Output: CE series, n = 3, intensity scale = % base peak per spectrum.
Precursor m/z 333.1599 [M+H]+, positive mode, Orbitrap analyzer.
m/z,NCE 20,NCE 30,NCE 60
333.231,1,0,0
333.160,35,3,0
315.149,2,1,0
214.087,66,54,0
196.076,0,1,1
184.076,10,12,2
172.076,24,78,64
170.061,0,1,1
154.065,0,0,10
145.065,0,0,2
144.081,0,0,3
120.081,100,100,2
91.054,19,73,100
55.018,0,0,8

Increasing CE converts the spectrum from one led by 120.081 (C8H10N+) to one led by 91.054 (C7H7+).
{"fragments": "214.087 C13H12NO2+; 184.076 C12H10NO+; 172.076 C11H10NO+; 154.065 C11H8N+; 120.081 C8H10N+; 91.054 C7H7+", "formula": "C21H20N2O2", "smiles": "c1cc2c(c3c(NC(C)=O)cccc13)CN(Cc1ccccc1)CO2"}
